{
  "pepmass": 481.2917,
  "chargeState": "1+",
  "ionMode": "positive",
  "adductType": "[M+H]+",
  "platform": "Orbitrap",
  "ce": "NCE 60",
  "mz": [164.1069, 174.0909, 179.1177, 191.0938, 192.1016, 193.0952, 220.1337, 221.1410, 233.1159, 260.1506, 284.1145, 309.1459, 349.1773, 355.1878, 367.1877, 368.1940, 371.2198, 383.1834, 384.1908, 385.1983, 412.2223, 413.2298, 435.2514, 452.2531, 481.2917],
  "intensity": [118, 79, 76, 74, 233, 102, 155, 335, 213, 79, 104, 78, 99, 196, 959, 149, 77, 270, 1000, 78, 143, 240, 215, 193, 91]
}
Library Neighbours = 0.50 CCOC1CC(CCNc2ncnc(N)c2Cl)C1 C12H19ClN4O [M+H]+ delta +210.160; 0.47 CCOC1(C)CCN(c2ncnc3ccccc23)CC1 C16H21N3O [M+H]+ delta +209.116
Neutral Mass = 480.2849
Candidate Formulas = C22H41FN2O8 (-0.6 ppm), C26H36N6O3 (-1.0 ppm), C26H41F5S (-1.0 ppm), C25H40F4O4 (-3.8 ppm), C20H40F4N2O6 (+4.5 ppm); 56 CHNOPSFCl formulas within 5 ppm
Formula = C26H36N6O3
Groups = lactam, alcohol, aniline nitrogen, benzene ring, piperidine, pyrimidine
Smiles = CCOc1cc(N2CCC(O)CC2)ccc1Nc1ncc2c(n1)N(C1CCCC1)CCC(=O)N2C
Name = Mps1-IN-2
